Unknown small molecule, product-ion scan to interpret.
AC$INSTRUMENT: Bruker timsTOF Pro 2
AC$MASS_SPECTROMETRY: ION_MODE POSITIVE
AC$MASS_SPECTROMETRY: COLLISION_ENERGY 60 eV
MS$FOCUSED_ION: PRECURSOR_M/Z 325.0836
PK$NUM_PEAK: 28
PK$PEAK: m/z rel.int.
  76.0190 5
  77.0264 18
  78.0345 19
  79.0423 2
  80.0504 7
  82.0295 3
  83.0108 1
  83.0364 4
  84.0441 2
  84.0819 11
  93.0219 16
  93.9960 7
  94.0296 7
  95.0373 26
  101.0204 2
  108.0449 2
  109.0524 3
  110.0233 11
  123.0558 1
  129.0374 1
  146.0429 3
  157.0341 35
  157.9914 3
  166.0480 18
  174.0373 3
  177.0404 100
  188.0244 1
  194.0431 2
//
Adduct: [M+H]+
Formula: C12H15F3N2O3S
Smiles: CN(C1CCC1)S(=O)(=O)c1ccc(OCC(F)(F)F)nc1
